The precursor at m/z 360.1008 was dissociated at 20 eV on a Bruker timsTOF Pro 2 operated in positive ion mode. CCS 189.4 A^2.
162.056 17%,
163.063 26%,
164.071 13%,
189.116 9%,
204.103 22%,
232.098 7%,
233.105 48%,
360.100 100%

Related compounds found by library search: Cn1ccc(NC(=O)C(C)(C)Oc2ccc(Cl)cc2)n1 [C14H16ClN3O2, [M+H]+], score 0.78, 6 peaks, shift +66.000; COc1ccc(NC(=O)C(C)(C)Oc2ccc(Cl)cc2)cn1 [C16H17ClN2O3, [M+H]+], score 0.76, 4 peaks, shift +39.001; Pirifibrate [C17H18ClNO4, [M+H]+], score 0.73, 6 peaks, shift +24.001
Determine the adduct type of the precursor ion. [M+H]+
Which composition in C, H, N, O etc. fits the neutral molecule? C19H18ClNO4
Which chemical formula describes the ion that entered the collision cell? C19H19ClNO4+
Which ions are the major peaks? 233.105 C13H15NO3+, 204.103 C12H14NO2+, 164.071 C9H10NO2+, 163.063 C9H9NO2+, 162.056 C9H8NO2+
Putative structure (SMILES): CC(C)(Oc1ccc(Cl)cc1)C(=O)Oc1ccc2c(c1)CCC(=O)N2
